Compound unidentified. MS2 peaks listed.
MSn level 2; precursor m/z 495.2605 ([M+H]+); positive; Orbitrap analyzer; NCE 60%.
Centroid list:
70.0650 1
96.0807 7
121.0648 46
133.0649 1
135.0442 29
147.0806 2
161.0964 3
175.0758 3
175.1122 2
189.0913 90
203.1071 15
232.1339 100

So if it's [M+H]+, the molecule itself is 495.2605 - 1.0073 = 494.2532 Da.
How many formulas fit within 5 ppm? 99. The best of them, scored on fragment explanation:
C27H34N4O5 +0.6 ppm, 100%
C20H34N10O3S -0.8 ppm, 100%
C17H32F2N10O5 +1.4 ppm, 100%
C24H35FN4O6 -1.7 ppm, 100%
Equal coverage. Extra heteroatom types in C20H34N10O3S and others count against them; C27H34N4O5 stands (+0.6 ppm, RDBE 13).
Major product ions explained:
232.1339 C14H18NO2+, loss of C13H17N3O3
203.1071 C13H15O2+, loss of C14H20N4O3
189.0913 C12H13O2+, loss of C15H22N4O3
161.0964 C11H13O+, loss of C16H22N4O4
135.0442 C8H7O2+, loss of C19H28N4O3; methylenedioxybenzyl or methoxybenzoyl
121.0648 C8H9O+, loss of C19H26N4O4
96.0807 C6H10N+, loss of C21H25N3O5
Substructures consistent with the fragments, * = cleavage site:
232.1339 *CN1CCC(C(=O)c2ccc(OC)cc2)CC1
203.1071 *CCC(CC*)C(=O)c1ccc(OC)cc1
135.0442 *C(=O)c1ccc(OC)cc1
96.0807 *CN1CCC(*)CC1
Hit: NVP-TNKS656, C27H34N4O5, COc1ccc(C(=O)C2CCN(CC(=O)N(Cc3nc4c(c(=O)[nH]3)COCC4)CC3CC3)CC2)cc1
